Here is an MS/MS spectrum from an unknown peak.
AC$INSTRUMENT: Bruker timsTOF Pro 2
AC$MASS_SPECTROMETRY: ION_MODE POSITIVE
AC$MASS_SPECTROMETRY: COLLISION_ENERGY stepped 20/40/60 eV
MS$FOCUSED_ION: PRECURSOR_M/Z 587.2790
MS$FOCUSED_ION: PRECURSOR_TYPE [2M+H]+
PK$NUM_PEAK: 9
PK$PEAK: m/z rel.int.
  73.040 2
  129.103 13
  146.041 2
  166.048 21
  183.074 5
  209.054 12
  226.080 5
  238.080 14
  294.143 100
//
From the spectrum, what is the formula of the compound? C12H18F3N3O2
What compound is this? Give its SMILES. CC(C)=CCNC(=O)NC1CC(=O)N(CC(F)(F)F)C1
